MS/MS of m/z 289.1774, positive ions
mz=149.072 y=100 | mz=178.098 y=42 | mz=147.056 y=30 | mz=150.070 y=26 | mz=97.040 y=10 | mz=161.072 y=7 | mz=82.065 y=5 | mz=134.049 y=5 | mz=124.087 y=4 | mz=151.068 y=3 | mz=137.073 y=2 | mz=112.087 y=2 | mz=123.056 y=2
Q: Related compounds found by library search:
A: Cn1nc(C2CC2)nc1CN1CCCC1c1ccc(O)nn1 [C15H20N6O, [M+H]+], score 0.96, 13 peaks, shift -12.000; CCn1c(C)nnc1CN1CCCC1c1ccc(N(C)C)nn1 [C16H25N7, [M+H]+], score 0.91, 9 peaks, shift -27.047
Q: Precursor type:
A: [M+H]+
Q: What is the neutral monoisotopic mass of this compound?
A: 288.1699
Q: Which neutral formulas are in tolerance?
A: C14H20N6O (+0.9 ppm), C19H22F2 (+4.0 ppm), C12H25N4O2P (-4.8 ppm); 14 CHNOPSFCl formulas within 10 ppm
Q: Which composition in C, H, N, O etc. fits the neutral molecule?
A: C14H20N6O
Q: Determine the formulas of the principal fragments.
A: 178.098 C9H12N3O+, 149.072 C8H9N2O+, 147.056 C8H7N2O+
Q: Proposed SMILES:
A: c1(C)nnc(CN2CCCC2c2ccc(O)nn2)n1CC
Q: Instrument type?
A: Bruker timsTOF Pro 2
Q: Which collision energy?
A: 40 eV
Q: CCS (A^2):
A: 167.0
